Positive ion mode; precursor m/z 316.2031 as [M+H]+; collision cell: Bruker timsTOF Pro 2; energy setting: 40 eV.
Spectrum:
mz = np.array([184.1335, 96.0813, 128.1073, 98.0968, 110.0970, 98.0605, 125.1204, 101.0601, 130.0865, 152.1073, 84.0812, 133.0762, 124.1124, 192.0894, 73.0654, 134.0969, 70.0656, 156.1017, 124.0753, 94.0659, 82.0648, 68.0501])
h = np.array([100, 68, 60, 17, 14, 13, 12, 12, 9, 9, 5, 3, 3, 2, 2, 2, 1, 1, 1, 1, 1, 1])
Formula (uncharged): C18H25N3O2. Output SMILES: COC(=O)C(C)CN1CCC(n2c(C)nc3ccccc32)CC1.
